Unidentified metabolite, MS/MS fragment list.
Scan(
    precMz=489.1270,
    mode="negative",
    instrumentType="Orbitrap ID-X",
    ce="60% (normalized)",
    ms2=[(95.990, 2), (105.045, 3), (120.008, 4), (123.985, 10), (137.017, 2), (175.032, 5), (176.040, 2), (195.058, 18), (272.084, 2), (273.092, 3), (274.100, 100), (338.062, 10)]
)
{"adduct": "[M-H]-", "formula": "C22H26N4O5S2", "smiles": "COc1ccc(NS(=O)(=O)c2cc(-c3nc(C)c(C(=O)N4CCCC4)s3)n(C)c2)c(OC)c1"}
